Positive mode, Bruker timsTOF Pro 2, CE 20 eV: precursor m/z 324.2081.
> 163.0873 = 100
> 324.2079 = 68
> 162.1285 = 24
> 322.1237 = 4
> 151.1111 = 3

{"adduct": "[M+H]+", "candidate_formulas": "C10H26FN9S (-2.4 ppm), C12H27ClFN7 (+2.4 ppm), C20H25N3O (+3.3 ppm); 14 CHNOPSFCl formulas within 10 ppm", "formula": "C20H25N3O", "smiles": "Cc1cc(C)c(NC(=O)N2CCCC2Cc2ccccc2)c(C)n1"}
